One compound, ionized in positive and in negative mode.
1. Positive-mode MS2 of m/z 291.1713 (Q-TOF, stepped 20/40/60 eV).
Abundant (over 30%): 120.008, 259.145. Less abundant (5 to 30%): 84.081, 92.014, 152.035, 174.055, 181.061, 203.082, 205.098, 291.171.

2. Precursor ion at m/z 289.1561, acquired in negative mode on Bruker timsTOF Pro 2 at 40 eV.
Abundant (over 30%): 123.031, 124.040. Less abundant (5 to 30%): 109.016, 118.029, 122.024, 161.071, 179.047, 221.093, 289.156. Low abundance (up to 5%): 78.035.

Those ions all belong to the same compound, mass 290.1640 from 291.1713 as [M+H]+, 290.1634 from 289.1561 as [M-H]-.
- Deduce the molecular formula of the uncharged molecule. C16H22N2O3
- Assign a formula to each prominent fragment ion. from the [M+H]+ precursor, 259.145 C15H19N2O2+; 152.035 C7H6NO3+; 120.008 C6H2NO2+; 92.014 C5H2NO+; 84.081 C5H10N+
- Structure, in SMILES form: COC(=O)c1ccc(C(=O)N(CCC2CC2)CC2CC2)[nH]1
- What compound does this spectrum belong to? methyl 5-[(2-cyclopropylethyl)(cyclopropylmethyl)carbamoyl]-1H-pyrrole-2-carboxylate
